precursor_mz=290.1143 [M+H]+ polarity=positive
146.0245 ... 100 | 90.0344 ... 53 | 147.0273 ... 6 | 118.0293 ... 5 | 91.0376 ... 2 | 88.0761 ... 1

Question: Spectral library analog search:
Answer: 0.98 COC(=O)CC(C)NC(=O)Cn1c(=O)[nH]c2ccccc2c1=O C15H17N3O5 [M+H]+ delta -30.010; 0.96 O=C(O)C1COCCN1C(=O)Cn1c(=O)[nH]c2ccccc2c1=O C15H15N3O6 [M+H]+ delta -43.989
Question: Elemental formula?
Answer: C14H15N3O4
Question: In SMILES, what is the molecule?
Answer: O=C(Cn1c(=O)[nH]c2ccccc2c1=O)N1CCOCC1
Question: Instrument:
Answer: Bruker timsTOF Pro 2
Question: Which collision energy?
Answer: 60 eV
Question: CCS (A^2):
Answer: 160.9
